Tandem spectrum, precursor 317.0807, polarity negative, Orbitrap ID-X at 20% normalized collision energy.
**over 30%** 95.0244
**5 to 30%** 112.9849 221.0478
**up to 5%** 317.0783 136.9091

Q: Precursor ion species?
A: [M-H]-
Q: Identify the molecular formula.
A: C15H15ClN4O2
Q: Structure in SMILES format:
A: c1cc(NC(=O)N2CCC(Oc3ccncn3)C2)ccc1Cl
Q: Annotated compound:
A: N-(4-chlorophenyl)-3-(pyrimidin-4-yloxy)pyrrolidine-1-carboxamide
